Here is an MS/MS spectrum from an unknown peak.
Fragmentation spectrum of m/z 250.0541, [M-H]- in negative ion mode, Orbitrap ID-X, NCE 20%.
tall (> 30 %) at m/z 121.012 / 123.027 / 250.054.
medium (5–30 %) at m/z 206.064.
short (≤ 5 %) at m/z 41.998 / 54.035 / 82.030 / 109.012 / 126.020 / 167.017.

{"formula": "C12H13NO3S", "smiles": "O=C(NC1(C(=O)O)CC1)c1cc2c(s1)CCC2"}
